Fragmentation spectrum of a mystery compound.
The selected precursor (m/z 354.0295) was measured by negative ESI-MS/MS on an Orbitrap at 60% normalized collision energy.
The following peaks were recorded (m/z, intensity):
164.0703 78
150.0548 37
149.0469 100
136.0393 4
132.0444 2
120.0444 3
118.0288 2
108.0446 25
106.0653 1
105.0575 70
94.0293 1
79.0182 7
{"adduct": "[M-H]-", "fragments": "164.0703 C9H10NO2-, 149.0469 C8H7NO2-, 105.0575 C7H7N-", "formula": "C16H15Cl2NO4", "rdbe": "9", "groups": "carboxylic acid; ester; methoxy; benzene ring; aryl chloride", "smiles": "COC(=O)C1=C(C)NC(C)=C(C(=O)O)C1c1cccc(Cl)c1Cl"}
